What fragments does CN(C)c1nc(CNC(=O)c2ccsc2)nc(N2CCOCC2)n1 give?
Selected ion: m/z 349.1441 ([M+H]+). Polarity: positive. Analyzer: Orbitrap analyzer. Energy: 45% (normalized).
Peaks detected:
pk 110.0709 34, pk 110.9895 100 [C5H3OS+], pk 152.0814 25, pk 222.1346 3 [C10H16N5O+], pk 331.1332 7 [C15H19N6OS+], pk 349.1438 20 [C15H21N6O2S+]
